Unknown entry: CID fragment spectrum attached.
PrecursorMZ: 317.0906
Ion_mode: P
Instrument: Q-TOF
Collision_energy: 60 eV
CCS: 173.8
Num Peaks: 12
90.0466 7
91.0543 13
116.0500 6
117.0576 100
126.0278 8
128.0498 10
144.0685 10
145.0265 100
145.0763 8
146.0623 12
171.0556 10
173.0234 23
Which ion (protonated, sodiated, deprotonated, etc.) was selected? [M+H]+. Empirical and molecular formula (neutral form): C17H11F3N2O. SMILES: c1c(NC(=O)c2cccc(C(F)(F)F)c2)cnc2ccccc12. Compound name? N-(quinolin-3-yl)-3-(trifluoromethyl)benzamide.
